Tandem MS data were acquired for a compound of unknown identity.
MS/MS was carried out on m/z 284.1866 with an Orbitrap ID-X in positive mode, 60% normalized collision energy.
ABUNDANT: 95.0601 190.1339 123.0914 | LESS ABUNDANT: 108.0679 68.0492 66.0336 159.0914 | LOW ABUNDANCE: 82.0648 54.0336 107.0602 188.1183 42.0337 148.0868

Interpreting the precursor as [M+H]+ gives M = 284.1866 - 1.0073, i.e. 283.1793 Da.
At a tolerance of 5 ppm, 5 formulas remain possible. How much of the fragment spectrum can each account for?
C12H26FNO5 -0.6 ppm, 0%
C8H25N7O2S +1.0 ppm, 1%
C16H21N5 -1.3 ppm, 100%
C15H25NO4 +3.4 ppm, 9%
C13H27F2NOS +4.2 ppm, 1%
Discriminating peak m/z 95.0601: C16H21N5 explains as C5H7N2+; C15H25NO4 has no candidate.
The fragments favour C16H21N5 (-1.3 ppm; RDBE 9).
How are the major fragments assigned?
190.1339 C11H16N3+, loss of C5H6N2
159.0914 C10H11N2+, loss of C6H11N3
108.0679 C6H8N2+, loss of C10H14N3
95.0601 C5H7N2+, loss of C11H15N3
66.0336 C4H4N+, loss of C12H18N4
Substructures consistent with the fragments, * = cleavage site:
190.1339 *N(C)c1nc(C2CC2)nc2c1CCC2
159.0914 *c1nc(C2CC2)nc2c1CCC2
95.0601 *Cc1cn[nH]c1C
The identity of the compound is Cc1[nH]ncc1CN(C)c1nc(C2CC2)nc2c1CCC2, formula C16H21N5.
